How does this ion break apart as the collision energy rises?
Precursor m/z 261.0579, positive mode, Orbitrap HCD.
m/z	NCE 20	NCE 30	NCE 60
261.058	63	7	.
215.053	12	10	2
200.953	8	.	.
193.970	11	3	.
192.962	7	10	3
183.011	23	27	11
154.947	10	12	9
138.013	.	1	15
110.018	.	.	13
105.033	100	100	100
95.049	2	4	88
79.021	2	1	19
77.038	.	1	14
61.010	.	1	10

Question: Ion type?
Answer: [M+H]+
Question: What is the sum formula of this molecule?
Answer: C14H12O3S
Question: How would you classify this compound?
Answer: Carbonyl compounds
Question: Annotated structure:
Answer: CC(C(=O)O)c1ccc(C(=O)c2ccccc2)s1
Question: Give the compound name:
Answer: tiaprofenic acid
